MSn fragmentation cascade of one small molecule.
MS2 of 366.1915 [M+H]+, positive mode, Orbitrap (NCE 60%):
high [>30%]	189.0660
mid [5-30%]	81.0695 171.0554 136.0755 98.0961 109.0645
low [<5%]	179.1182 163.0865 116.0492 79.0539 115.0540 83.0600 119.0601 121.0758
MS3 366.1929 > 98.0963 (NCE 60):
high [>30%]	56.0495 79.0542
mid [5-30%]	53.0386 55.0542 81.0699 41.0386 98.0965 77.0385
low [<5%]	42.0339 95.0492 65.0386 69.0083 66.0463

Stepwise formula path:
C20H24N5O2+ -(C14H12N4O2)-> C6H12N+
Molecular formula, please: C20H23N5O2. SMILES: CCc1noc(C2(NC(=O)c3cc(-c4ccccc4)n[nH]3)CCCCC2)n1. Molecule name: N-[1-(3-ETHYL-1,2,4-OXADIAZOL-5-YL)CYCLOHEXYL]-3-PHENYL-1H-PYRAZOLE-5-CARBOXAMIDE.
